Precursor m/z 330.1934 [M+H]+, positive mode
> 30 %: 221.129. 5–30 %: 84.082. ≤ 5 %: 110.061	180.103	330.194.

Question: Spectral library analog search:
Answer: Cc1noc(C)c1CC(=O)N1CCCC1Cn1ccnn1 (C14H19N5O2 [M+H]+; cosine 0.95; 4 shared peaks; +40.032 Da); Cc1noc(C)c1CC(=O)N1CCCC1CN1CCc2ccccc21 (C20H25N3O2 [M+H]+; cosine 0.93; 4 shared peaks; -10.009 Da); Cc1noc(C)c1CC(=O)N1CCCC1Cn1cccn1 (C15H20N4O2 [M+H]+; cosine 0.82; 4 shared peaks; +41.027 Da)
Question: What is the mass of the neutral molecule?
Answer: 329.1852
Question: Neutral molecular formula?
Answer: C17H23N5O2
Question: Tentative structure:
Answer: Cc1noc(C)c1CC(=O)N1CCCC1Cn1cc(C2CC2)nn1
Question: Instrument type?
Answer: Bruker timsTOF Pro 2
Question: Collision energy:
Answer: 20/40/60 eV combined
Question: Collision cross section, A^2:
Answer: 167.6
